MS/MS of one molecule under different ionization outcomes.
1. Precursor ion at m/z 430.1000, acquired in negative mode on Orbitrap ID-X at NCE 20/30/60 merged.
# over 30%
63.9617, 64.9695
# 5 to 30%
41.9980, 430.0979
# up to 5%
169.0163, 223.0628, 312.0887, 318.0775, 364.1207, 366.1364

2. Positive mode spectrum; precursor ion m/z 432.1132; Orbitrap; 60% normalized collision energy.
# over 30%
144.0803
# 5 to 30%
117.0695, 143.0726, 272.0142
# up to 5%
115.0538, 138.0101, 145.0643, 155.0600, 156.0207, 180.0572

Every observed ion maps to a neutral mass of 431.1073 from 430.1000 as [M-H]-, 431.1059 from 432.1132 as [M+H]+.
MolecularFormula: C21H22ClN3O3S
Key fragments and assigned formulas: from the [M+H]+ precursor, 272.0142 C11H11ClNO3S+, 180.0572 C10H11ClN+, 144.0803 C10H10N+, 143.0726 C10H9N+
Propose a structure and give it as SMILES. O=C(NCCc1c[nH]c2ccccc12)c1ccc(Cl)c(N2CCCCS2(=O)=O)c1
